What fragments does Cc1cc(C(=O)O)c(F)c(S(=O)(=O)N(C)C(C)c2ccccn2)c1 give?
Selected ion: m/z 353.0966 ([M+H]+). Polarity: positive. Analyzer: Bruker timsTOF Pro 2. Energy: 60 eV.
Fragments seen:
| m/z | rel. int. | ion |
|---|---|---|
| 77.039 | 9 | C6H5+ |
| 78.034 | 50 | C5H4N+ |
| 79.054 | 4 |  |
| 97.046 | 2 | C6H6F+ |
| 106.066 | 100 |  |
Collision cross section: 176.8
